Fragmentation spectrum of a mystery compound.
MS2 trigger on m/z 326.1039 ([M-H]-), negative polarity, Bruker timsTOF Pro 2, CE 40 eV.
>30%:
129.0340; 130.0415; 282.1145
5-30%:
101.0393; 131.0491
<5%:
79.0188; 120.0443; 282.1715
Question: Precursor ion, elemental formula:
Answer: C18H16NO5-
Question: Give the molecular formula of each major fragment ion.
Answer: 282.1145 C17H16NO3-; 131.0491 C9H7O-; 130.0415 C9H6O-; 129.0340 C9H5O-; 101.0393 C8H5-
Question: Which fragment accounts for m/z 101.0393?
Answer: C8H5-
Question: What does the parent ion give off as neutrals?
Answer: CO2 (carbon dioxide) to 282.1145
Question: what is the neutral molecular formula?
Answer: C18H17NO5
Question: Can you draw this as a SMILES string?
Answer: O=C(O)c1cc2cc(CN3CCOC(c4ccco4)C3)ccc2o1
Question: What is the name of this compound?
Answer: 5-{[2-(furan-2-yl)morpholin-4-yl]methyl}-1-benzofuran-2-carboxylic acid
